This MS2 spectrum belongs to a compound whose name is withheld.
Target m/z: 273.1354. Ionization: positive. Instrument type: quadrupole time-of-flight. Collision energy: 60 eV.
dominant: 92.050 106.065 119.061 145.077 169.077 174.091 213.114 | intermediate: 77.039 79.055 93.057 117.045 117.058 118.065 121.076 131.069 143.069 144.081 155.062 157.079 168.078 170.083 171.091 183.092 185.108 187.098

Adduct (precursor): [M+H]+. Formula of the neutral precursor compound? C14H16N4O2. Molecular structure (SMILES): COC(=O)C1CCc2nnc(-c3ncccc3C)n2C1.
